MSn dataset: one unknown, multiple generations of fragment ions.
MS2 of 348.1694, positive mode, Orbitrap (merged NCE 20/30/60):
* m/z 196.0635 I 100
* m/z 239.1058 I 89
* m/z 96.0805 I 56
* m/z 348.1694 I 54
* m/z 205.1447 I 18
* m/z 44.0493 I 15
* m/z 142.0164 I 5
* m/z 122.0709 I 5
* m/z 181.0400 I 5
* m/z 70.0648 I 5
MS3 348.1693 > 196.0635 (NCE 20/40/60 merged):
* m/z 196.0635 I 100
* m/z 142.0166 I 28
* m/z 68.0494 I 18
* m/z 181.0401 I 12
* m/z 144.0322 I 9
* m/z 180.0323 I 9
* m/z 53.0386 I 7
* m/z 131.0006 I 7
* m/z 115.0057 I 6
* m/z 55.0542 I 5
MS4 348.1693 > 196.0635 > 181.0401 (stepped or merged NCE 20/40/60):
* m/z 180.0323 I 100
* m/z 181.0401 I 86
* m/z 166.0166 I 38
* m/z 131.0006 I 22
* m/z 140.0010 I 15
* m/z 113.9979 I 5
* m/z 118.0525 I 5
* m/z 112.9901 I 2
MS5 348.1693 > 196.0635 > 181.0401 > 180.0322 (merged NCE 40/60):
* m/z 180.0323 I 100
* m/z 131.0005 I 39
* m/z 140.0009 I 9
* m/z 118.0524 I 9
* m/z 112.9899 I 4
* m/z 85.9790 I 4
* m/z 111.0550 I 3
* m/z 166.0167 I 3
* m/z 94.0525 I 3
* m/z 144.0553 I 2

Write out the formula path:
C16H23ClN7+ -(C7H12N4)-> C9H11ClN3+ -(CH3)-> C8H8ClN3+ -(H)-> C8H7ClN3+
Selected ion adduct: [M+H]+. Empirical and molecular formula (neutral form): C16H22ClN7. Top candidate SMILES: CN(c1ncc(Cl)cn1)C1CCN(Cc2nnc3n2CCC3)CC1.
